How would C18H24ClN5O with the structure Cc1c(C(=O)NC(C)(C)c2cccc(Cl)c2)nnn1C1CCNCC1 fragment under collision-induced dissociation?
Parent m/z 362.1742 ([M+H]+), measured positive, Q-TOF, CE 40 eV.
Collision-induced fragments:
82.0664 17 C5H8N+
84.0819 56 C5H10N+
108.0814 14
122.0972 7
125.0161 71 C7H6Cl+
136.0763 35
137.1082 8
153.0474 100 C9H10Cl+
153.1270 42
165.1023 9
166.0422 11 C9H9ClN+
191.0625 6
194.0376 17 C10H9ClNO+
206.0738 7
234.0687 6
248.0843 5
